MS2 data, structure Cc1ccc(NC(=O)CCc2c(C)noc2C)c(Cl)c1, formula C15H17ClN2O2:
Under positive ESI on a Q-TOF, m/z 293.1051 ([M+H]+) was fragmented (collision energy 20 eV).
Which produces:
strong (>30%): 110.060 [C6H8NO+] 152.071 [C8H10NO2+] 293.106 [C15H18ClN2O2+]
medium (5-30%): 86.059 142.042 [C7H9ClN+] 178.042 [C10H9ClN+] 251.095 [C13H16ClN2O+]
weak (<5%): 178.047
Collision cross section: 169.6
